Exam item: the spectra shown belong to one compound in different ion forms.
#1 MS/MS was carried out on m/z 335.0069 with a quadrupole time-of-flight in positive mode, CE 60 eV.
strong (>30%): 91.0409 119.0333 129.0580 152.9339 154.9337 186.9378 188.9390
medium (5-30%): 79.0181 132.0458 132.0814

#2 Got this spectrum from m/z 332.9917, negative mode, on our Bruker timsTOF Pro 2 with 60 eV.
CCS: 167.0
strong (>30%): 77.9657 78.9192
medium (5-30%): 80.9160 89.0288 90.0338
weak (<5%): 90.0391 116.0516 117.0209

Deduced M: 333.9996 from 335.0069 as [M+H]+, 333.9990 from 332.9917 as [M-H]-.
Q: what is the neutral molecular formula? C11H15BrN2O3S. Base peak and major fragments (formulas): from the [M-H]- precursor, 78.9192 Br-; 77.9657 NO2S-. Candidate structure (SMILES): CCN(CC)C(=O)c1ccc(Br)c(S(N)(=O)=O)c1.
